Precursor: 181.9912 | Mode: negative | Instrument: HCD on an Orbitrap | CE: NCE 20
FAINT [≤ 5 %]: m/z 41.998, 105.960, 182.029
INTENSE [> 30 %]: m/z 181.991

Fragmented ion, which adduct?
[M-H]-
MolecularFormula:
C7H5NO3S
Chemical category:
Organoheterocyclic compounds / Benzothiazoles
SMILES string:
O=C1NS(=O)(=O)c2ccccc21
Molecule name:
saccharin
